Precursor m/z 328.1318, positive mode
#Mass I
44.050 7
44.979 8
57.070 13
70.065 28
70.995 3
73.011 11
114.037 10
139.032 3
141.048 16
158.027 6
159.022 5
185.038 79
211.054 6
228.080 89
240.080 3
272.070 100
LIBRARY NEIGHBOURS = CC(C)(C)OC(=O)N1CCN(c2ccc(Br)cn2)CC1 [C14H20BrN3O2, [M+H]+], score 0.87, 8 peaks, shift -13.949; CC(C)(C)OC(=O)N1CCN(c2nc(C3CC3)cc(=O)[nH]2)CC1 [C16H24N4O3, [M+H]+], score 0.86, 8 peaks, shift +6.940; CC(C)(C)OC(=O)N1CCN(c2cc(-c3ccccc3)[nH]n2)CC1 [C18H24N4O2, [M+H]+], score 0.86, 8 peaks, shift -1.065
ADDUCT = [M+H]+
FORMULA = C14H21N3O4S
FRAGMENTS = 272.070 C10H14N3O4S+; 228.080 C9H14N3O2S+; 185.038 C7H9N2O2S+
NEUTRAL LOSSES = C4H8 (butene) to 272.070, C5H8O2 (a Boc group, as isobutene + CO2) to 228.080
SMILES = Cc1nc(N2CCN(C(=O)OC(C)(C)C)CC2)sc1C(=O)O
INSTRUMENT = Orbitrap ID-X, MSn scans merged into one pseudo-MS2
COLLISION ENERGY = stepped or merged NCE 15/20/40/60
